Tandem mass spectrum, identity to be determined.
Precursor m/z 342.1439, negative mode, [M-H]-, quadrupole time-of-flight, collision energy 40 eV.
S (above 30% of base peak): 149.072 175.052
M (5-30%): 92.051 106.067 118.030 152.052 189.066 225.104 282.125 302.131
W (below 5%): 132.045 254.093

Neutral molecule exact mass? 343.1508. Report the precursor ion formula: C16H19F3N3O2-. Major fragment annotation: 302.131 C16H17FN3O2-; 282.125 C16H16N3O2-; 189.066 C10H9N2O2-; 175.052 C9H7N2O2-; 152.052 C8H7FNO-; 149.072 C8H9N2O-; 118.030 C7H4NO-; 92.051 C6H6N-. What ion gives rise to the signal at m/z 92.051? C6H6N-. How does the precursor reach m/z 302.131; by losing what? F2H2. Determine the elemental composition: C16H20F3N3O2. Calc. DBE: 7. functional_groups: amide, tertiary amine, benzene ring, piperidine, trifluoromethyl. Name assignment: N-methyl-3-{2-[3-(trifluoromethyl)piperidin-1-yl]acetamido}benzamide. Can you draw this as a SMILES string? CNC(=O)c1cccc(NC(=O)CN2CCCC(C(F)(F)F)C2)c1.
